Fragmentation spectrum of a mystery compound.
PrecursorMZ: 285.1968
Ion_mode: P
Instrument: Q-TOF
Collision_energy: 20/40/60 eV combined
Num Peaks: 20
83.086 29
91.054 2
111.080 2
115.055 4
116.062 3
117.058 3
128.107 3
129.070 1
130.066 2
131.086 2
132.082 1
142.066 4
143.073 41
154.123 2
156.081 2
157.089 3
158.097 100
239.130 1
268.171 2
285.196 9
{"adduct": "[M+H]+", "fragments": "158.097 C11H12N+; 143.073 C10H9N+; 83.086 C6H11+", "formula": "C18H24N2O", "rdbe": "8", "smiles": "CCC1(C(=O)NCCc2c[nH]c3cccc(C)c23)CCC1", "name": "1-ethyl-N-[2-(4-methyl-1H-indol-3-yl)ethyl]cyclobutane-1-carboxamide"}
